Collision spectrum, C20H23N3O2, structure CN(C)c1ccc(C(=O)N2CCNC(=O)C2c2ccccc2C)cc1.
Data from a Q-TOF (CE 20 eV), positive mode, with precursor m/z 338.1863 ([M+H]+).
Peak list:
strong (>30%): 148.0767
medium (5-30%): 338.1866 310.1919 191.1185
